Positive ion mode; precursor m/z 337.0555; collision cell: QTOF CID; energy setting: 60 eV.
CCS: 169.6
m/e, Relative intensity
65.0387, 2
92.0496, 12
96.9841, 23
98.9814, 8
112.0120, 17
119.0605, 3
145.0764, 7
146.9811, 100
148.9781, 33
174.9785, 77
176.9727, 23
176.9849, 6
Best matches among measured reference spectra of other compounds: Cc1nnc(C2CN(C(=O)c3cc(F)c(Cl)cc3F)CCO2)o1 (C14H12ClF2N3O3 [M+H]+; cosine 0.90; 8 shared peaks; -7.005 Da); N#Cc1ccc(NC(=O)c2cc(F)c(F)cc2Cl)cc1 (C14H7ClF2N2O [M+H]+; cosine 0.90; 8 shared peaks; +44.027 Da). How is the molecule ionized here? [M+H]+. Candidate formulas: C15H12O9 (+0.3 ppm), C16H11ClF2N2O2 (+1.5 ppm), C22H6F2N2 (-5.0 ppm); 112 CHNOPSFCl formulas within 10 ppm. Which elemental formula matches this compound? C16H11ClF2N2O2. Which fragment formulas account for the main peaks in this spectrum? 146.9811 C6H2ClF2+, 112.0120 C6H2F2+, 92.0496 C6H6N+. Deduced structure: O=C1CCN(C(=O)c2ccc(F)c(Cl)c2F)c2ccccc2N1.
